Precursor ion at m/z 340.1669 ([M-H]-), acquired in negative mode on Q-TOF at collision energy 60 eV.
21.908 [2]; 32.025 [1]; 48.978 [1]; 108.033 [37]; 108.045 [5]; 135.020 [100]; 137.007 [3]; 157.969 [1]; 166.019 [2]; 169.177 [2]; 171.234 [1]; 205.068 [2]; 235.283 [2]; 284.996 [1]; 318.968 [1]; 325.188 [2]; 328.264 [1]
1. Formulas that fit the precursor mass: C19H23N3O3 (+0.7 ppm), C12H23N9OS (-1.3 ppm), C13H28ClN3O5 (+7.1 ppm); 43 CHNOPSFCl formulas within 10 ppm
2. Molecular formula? C19H23N3O3
3. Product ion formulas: 135.020 C6H3N2O2-; 108.045 C6H6NO-; 108.033 C5H4N2O-
4. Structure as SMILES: CC1CN(C(=O)Nc2ccnc(OCc3ccccc3)c2)CC1CO
